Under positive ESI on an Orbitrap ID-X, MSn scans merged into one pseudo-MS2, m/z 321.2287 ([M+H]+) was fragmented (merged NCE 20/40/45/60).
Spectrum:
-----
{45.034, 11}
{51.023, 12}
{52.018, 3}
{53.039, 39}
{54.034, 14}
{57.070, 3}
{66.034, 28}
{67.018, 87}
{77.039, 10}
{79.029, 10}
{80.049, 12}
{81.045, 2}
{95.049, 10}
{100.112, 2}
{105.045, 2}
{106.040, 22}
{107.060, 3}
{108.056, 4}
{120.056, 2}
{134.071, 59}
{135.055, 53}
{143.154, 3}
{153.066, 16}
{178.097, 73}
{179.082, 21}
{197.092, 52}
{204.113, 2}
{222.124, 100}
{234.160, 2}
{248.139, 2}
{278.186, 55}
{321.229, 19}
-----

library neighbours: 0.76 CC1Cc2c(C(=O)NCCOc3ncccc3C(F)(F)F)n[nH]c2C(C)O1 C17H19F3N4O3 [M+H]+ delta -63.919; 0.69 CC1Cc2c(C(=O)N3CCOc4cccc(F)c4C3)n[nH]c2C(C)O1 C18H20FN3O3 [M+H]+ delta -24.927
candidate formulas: C17H28N4O2 (+0.6 ppm), C10H28N10S (-1.5 ppm), C14H29FN4O3 (-3.0 ppm), C12H29ClN8 (+3.3 ppm), C15H33N2O3P (-4.5 ppm); 7 CHNOPSFCl formulas within 5 ppm
formula: C17H28N4O2
fragments: 278.186 C15H24N3O2+; 222.124 C11H16N3O2+; 178.097 C9H12N3O+; 134.071 C7H8N3+; 67.018 C4H3O+
smiles: CC(C)CN1CCN(C(=O)c2n[nH]c3c2CC(C)OC3C)CC1
